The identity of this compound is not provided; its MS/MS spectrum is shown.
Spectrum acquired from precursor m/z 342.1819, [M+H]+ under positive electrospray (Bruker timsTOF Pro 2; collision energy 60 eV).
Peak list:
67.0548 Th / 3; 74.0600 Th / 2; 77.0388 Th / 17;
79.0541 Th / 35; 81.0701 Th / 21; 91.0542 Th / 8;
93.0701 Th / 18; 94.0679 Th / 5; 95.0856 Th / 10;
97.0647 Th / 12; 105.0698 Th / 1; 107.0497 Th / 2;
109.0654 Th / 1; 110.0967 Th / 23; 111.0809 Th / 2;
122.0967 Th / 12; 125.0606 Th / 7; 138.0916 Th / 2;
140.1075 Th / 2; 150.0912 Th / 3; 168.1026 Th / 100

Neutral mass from [M+H]+: 342.1819 - 1.0073 = 341.1746 Da.
Candidates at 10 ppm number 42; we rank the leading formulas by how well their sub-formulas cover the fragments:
C12H23N9OS 0.0 ppm, 98%
C16H24FN3O4 -1.4 ppm, 98%
C19H23N3O3 +2.0 ppm, 98%
C17H28NO4P -2.8 ppm, 98%
C18H28ClNO3 -3.4 ppm, 98%
Equal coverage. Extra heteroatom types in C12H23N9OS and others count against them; C19H23N3O3 stands (+2.0 ppm, RDBE 10).
Diagnostic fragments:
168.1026 C9H14NO2+, loss of C10H10N2O
110.0967 C7H12N+, loss of C12H12N2O3
93.0701 C7H9+, loss of C12H15N3O3
81.0701 C6H9+, loss of C13H15N3O3
79.0541 C6H7+, loss of C13H17N3O3
Matched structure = (3aS,6aR)-2-{[3-(2-phenylethyl)-1,2,4-oxadiazol-5-yl]methyl}-octahydrocyclopenta[c]pyrrole-3a-carboxylic acid, C19H23N3O3, O=C(O)C12CCCC1CN(Cc1nc(CCc3ccccc3)no1)C2
